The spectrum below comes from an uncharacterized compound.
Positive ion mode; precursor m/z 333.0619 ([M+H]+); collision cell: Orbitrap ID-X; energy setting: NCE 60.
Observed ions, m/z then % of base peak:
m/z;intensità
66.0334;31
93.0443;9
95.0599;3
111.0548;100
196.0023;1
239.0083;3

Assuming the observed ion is [M+H]+, M is 333.0619 - 1.0073 = 332.0546 Da.
Elemental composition C15H10F2N4OS (+0.9 ppm, RDBE 12), picked from 52 formulas within 5 ppm.
Candidate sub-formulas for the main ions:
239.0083 C10H5F2N2OS+, loss of C5H6N2
95.0599 C5H7N2+, loss of C10H4F2N2OS
93.0443 C5H5N2+, loss of C10H6F2N2OS
The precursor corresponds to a C15H10F2N4OS species with structure Cc1cncc(C(=O)Nc2nc(-c3ccc(F)cc3F)cs2)n1.
